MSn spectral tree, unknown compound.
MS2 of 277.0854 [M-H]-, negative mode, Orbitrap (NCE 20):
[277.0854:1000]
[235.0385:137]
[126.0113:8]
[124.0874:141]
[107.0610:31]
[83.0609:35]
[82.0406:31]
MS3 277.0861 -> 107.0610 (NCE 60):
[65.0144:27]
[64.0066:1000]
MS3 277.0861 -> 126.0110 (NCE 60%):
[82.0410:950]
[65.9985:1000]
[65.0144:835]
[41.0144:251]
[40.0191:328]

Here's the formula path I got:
C13H14ClN4O- -(C7H7ClN2O)-> C6H7N2-
C13H14ClN4O- -(C7H9N3O)-> C6H5ClN-
Formula: C13H15ClN4O
Smiles: CC(C)n1ncc(C(=O)Nc2ccc(Cl)cc2)c1N
